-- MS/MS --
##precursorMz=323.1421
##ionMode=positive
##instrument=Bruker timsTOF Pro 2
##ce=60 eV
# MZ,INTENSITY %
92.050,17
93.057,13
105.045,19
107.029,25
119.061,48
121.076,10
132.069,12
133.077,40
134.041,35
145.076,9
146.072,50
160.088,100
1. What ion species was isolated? [M+H]+
2. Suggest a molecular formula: C17H15FN6
3. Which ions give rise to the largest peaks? 134.041 C8H5FN+, 133.077 C8H9N2+, 107.029 C7H4F+
4. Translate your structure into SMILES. Cc1ccc(NCc2cc(C#N)ccc2F)cc1-n1nnnc1C
